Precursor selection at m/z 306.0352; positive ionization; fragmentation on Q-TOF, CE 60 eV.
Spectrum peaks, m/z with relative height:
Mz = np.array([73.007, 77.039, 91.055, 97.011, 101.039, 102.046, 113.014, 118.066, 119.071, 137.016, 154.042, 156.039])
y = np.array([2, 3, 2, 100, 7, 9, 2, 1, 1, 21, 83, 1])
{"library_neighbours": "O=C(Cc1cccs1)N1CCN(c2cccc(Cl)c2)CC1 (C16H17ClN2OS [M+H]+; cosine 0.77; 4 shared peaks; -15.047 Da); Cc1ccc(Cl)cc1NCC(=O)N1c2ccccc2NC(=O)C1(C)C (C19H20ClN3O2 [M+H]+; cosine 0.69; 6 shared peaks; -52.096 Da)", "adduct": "[M+H-NH3]+", "formula": "C15H15ClN2O2S", "groups": "amide; benzene ring; thiophene; aryl chloride", "smiles": "s1cccc1CC(=O)NC(C)(C(N)=O)c1cccc(Cl)c1"}
